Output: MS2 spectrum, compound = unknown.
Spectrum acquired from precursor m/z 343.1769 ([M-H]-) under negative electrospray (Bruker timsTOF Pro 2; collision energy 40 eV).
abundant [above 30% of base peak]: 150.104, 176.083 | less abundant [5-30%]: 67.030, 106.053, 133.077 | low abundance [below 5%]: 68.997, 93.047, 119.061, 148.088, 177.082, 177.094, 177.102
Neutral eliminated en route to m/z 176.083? C7H12F3N
So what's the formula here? C16H23F3N4O
Number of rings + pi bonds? 6
Functional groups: urea; piperidine; pyrazole; trifluoromethyl
Proposed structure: C1CCCC(c2cn[nH]c2)N1C(=O)NC1CCC(C(F)(F)F)CC1
